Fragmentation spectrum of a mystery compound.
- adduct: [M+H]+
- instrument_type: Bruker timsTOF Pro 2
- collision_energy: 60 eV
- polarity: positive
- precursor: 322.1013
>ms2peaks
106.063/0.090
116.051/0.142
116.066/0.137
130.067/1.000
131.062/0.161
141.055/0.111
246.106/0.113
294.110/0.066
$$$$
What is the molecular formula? C18H15N3OS
Detected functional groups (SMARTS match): amide, nitrile, benzene ring, indole, thiophene
Translate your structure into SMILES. N#Cc1c(NC(=O)Cc2c[nH]c3ccccc23)sc2c1CCC2
